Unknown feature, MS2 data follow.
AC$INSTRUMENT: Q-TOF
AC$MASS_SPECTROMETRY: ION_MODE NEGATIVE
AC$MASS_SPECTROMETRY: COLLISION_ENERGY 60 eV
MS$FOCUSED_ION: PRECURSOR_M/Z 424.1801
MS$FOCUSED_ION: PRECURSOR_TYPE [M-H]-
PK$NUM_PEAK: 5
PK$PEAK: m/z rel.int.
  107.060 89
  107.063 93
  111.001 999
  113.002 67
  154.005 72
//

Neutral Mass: 425.1870
Precursor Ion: C24H27ClN3O2-
Fragments: 154.005 C7H5ClNO-; 111.001 C6H4Cl-; 107.060 C6H7N2-
Formula: C24H28ClN3O2
Rdbe: 12
Groups: amide; aniline nitrogen; benzene ring; piperidine; aryl chloride
Smiles: O=C(Nc1ccccc1N1CCCCC1)C1CCN(C(=O)c2ccc(Cl)cc2)CC1
